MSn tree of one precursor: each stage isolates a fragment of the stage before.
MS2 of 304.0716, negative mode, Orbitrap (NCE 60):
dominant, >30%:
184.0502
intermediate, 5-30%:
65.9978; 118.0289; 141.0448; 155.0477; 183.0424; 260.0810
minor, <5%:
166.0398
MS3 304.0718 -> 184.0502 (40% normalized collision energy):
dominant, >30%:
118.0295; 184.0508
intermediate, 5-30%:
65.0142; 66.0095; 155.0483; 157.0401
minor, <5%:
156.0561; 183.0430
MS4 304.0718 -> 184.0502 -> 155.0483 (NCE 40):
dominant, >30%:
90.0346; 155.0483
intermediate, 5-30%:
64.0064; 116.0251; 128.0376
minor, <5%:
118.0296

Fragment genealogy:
C17H10N3O3- -(C7H4O2)-> C10H6N3O- -(CHO)-> C9H5N3-
Q: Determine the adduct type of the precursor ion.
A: [M-H]-
Q: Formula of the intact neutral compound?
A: C17H11N3O3
Q: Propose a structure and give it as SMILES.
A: O=C(O)c1cccc(Nc2ncnc3c2oc2ccccc23)c1
Q: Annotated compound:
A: 3-([1]benzofuro[3,2-d]pyrimidin-4-ylamino)benzoic acid
